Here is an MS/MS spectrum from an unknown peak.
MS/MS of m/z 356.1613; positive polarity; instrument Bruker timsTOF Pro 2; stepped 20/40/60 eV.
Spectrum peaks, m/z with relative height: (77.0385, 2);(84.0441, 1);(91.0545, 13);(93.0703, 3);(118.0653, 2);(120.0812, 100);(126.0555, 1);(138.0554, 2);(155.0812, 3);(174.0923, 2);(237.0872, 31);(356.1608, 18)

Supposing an [M+H]+ ion, M works out to 356.1613 - 1.0073 = 355.1540 Da.
10 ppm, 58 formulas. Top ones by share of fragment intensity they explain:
C12H21N9O2S +0.4 ppm, 100%
C16H22FN3O5 -0.9 ppm, 100%
C19H21N3O4 +2.3 ppm, 100%
C17H18FN7O -4.7 ppm, 100%
C14H22ClN7O2 +4.7 ppm, 100%
Result: C19H21N3O4 (+2.3 ppm, RDBE 11). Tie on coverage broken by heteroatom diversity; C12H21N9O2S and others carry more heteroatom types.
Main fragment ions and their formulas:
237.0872 C11H13N2O4+, loss of C8H9N
120.0812 C8H10N+, loss of C11H12N2O4
91.0545 C7H7+, loss of C12H15N3O4
Substructure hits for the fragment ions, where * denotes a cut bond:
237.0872 *C(=O)CC(*)C(=O)N1CC(c2cc(CO)on2)C1
120.0812 *CN(*)c1ccc(C)cc1
91.0545 *c1ccc(C)cc1
Formula C19H21N3O4 - structure Cc1ccc(N2CC(C(=O)N3CC(c4cc(CO)on4)C3)CC2=O)cc1.
